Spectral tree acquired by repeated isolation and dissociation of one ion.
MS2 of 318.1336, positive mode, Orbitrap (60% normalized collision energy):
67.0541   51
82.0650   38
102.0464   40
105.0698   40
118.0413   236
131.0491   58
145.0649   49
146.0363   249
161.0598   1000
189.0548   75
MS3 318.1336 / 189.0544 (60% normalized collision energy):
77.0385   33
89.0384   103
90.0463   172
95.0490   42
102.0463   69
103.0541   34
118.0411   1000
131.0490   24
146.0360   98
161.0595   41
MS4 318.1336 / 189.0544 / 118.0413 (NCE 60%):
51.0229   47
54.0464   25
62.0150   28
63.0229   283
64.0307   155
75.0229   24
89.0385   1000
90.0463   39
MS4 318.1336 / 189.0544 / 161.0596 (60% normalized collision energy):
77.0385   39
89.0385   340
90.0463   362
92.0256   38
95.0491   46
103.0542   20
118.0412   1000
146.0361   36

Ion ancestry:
C17H20NO5+, minus C6H11NO2 gives C11H9O3+, minus C3H3O2 gives C8H6O+
C17H20NO5+, minus C6H11NO2 gives C11H9O3+, minus CO gives C10H9O2+
Question: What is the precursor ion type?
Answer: [M+H]+
Question: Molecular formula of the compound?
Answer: C17H19NO5
Question: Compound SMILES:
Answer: COc1ccc2c(c1)C=C(C(=O)N1CCC(C(=O)O)CC1)CO2
